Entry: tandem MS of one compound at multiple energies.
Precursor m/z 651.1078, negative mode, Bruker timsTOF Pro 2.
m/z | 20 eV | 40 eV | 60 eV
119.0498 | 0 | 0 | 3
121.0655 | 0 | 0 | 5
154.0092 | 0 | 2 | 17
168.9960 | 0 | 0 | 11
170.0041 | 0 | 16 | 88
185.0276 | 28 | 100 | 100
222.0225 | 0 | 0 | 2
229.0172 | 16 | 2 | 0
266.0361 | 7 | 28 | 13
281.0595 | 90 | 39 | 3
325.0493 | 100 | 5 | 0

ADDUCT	[2M-H]-
FRAGMENTS	229.0172 C9H9O5S-, 185.0276 C8H9O3S-, 168.9960 C7H5O3S-
FORMULA	C13H14N2O6S
SMILES	COc1ccc(CC(=O)O)cc1S(=O)(=O)Nc1cnoc1C
